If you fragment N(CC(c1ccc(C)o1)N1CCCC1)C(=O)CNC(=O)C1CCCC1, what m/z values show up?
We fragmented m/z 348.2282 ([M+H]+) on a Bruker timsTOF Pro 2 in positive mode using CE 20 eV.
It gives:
72.081: 3 <C4H10N+>
97.065: 3 <C6H9O+>
98.097: 3 <C6H12N+>
124.076: 45 <C7H10NO+>
126.092: 7 <C7H12NO+>
154.087: 100 <C8H12NO2+>
181.098: 4 <C9H13N2O2+>
277.155: 40 <C15H21N2O3+>
348.228: 10 <C19H30N3O3+>
CCS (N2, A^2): 182.7
